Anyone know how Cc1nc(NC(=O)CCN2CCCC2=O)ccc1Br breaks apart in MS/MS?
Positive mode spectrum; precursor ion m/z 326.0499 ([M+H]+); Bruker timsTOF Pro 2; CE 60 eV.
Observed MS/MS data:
98.060 : 100% <C5H8NO+> / 70.065 : 41% <C4H8N+> / 169.961 : 40% <C6H5BrN+> / 186.987 : 25% <C6H8BrN2+> / 142.949 : 19%
Ion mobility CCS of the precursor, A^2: 162.6
